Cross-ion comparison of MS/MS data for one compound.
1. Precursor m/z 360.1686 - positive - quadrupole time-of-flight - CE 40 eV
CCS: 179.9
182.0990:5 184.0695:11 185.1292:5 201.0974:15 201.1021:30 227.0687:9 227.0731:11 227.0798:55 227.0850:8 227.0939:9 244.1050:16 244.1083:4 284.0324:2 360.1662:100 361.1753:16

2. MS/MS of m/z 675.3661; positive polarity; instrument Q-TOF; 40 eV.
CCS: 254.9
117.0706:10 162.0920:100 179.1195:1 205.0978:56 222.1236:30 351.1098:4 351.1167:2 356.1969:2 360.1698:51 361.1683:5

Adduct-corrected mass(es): 337.1794 from 360.1686 as [M+Na]+, 337.1794 from 675.3661 as [2M+H]+.
Formula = C20H23N3O2
Fragments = from the [2M+H]+ precursor, 222.1236 C11H16N3O2+; 205.0978 C11H13N2O2+; 162.0920 C10H12NO+; 117.0706 C9H9+
Smiles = CC(=O)Nc1cccc(C(C)NC(=O)NC2CCc3ccccc32)c1
